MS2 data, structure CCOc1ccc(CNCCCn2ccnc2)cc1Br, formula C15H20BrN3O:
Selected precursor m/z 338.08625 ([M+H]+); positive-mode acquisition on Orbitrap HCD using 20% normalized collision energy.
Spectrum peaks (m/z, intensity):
dominant, >30%: 338.08579; 270.04861; 212.99062 | intermediate, 5-30%: 184.95956
